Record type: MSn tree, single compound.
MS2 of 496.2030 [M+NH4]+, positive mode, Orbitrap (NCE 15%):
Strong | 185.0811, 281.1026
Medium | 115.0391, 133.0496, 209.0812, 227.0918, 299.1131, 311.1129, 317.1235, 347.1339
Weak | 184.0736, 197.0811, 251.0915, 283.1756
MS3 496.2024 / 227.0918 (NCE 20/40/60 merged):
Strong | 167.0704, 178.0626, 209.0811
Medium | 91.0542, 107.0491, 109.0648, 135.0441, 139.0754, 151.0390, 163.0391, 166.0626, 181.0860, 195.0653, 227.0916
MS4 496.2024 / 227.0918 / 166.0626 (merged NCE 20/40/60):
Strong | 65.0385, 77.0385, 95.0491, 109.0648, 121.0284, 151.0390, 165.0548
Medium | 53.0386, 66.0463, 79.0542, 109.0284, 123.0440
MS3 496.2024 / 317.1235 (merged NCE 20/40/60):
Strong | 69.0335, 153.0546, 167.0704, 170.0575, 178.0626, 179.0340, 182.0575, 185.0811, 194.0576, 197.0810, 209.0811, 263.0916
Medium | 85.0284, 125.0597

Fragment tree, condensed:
C20H34NO13+, minus C9H19NO8 gives C11H15O5+, minus C2H5O2 gives C9H10O3+
C20H34NO13+, minus C6H13NO5 gives C14H21O8+
Proposed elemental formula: C20H30O13
Predicted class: Organic oxygen compounds > Organooxygen compounds > Carbohydrates and carbohydrate conjugates
What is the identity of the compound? Kelampayoside A
Which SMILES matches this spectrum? COc1cc(OC2OC(COC3OCC(O)(CO)C3O)C(O)C(O)C2O)cc(OC)c1OC
Organism(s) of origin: Nauclea orientalis, Betula maximowicziana, Betula ermanii, Acer saccharum and others
